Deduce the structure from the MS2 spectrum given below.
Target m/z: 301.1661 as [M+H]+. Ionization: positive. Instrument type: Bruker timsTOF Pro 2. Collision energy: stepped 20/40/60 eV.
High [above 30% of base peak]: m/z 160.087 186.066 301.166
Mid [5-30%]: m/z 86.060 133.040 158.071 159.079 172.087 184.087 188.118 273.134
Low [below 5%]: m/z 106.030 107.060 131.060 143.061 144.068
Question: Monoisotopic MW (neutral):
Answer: 300.1586
Question: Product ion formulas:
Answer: 273.134 C14H17N4O2+, 186.066 C10H8N3O+, 160.087 C9H10N3+
Question: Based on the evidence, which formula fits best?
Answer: C16H20N4O2
Question: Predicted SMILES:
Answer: O=C(Nc1ccc2[nH]c(C3CCC3)nc2c1)C1CNCCO1
Question: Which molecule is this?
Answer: N-(2-cyclobutyl-1H-1,3-benzodiazol-5-yl)morpholine-2-carboxamide
